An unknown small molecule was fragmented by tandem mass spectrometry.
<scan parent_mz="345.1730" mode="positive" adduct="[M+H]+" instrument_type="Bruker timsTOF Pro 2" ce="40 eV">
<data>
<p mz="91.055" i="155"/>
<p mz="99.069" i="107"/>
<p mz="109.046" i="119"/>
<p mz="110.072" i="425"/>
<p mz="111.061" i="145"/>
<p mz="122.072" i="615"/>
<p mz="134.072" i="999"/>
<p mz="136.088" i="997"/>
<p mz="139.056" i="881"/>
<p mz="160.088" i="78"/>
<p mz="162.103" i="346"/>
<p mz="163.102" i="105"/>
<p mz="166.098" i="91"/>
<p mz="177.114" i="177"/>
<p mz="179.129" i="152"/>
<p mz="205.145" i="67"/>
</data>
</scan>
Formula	C18H21FN4O2
Groups	amide; aniline nitrogen; benzene ring; piperazine; pyrimidine; aryl fluoride
Smiles	c1ccc(F)c(OC(C)C(=O)N2CCN(c3nccc(C)n3)CC2)c1
Name	2-(2-fluorophenoxy)-1-[4-(4-methylpyrimidin-2-yl)piperazin-1-yl]propan-1-one
